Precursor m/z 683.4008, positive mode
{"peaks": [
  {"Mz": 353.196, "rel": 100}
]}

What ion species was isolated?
[2M+Na]+
Formula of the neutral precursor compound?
C18H26N4O2
Instrument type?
Bruker timsTOF Pro 2
Which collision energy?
40 eV
CCS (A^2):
260.2
